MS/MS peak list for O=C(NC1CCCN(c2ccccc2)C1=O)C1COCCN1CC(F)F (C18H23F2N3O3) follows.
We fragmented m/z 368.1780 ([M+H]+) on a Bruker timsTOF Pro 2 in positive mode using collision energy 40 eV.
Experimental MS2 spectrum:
120.063 / 0.053 = C5H8F2N+; 122.078 / 0.081 = C5H10F2N+; 146.097 / 0.037; 150.073 / 1.000 = C6H10F2NO+; 191.118 / 0.027 = C11H15N2O+
CCS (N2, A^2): 181.3
